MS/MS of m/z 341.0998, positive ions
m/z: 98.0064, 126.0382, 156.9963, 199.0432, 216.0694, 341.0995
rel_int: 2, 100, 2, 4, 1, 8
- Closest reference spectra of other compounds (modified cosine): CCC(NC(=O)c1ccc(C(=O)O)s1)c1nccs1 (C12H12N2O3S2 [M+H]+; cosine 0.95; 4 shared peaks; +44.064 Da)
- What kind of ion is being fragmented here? [M+H]+
- So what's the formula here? C15H20N2O3S2
- Assign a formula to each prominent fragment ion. 199.0432 C9H11O3S+; 126.0382 C6H8NS+
- Propose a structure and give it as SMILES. CCC(NS(=O)(=O)c1ccc(OC(C)C)cc1)c1nccs1
- MS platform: Bruker timsTOF Pro 2
- CE: 20 eV
- CCS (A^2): 181.0
